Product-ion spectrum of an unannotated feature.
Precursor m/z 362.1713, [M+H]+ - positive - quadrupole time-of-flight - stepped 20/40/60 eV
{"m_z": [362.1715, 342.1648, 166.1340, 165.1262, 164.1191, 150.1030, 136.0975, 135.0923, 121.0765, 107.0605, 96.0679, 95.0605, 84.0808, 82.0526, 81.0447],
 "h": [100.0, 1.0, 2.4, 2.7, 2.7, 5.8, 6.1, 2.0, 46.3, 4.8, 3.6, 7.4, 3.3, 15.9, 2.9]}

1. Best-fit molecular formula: C16H25F2N3O2S
2. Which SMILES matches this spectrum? CN(CC1CCc2nccn2C1)S(=O)(=O)CC1CCCCC1(F)F
3. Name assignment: 1-(2,2-difluorocyclohexyl)-N-({5H,6H,7H,8H-imidazo[1,2-a]pyridin-6-yl}methyl)-N-methylmethanesulfonamide
